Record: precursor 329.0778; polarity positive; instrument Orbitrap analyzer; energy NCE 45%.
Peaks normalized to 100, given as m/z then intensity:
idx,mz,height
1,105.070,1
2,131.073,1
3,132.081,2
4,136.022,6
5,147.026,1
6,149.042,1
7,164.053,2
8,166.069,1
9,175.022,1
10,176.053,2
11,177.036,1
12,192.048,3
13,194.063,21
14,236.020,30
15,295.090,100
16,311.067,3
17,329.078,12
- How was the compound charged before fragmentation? [M+H]+
- Enter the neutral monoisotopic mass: 328.0704
- Major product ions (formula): 295.090 C17H15N2OS+, 236.020 C11H10NOS2+
- Neutral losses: H2S (hydrogen sulfide) to 295.090
- Which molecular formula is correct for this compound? C17H16N2OS2
- Translate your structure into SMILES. CC1CCc2sc3nc(S)n(-c4ccccc4)c(=O)c3c2C1
